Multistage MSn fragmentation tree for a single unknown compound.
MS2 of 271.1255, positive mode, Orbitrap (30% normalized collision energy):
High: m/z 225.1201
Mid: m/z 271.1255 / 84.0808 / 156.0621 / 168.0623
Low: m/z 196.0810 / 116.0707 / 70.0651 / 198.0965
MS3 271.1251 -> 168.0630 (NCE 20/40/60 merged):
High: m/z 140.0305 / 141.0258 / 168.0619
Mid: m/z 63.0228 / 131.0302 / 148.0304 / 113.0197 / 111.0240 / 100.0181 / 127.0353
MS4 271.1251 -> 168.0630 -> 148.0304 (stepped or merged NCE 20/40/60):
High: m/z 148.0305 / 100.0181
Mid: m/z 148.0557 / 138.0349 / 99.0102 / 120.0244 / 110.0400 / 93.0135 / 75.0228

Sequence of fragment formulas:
C13H17F2N2O2+ -(C4H9NO2)-> C9H8F2N+
ADDUCT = [M+H]+
FORMULA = C13H16F2N2O2
SMILES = CC(C(=O)O)N1CCN(c2cc(F)ccc2F)CC1
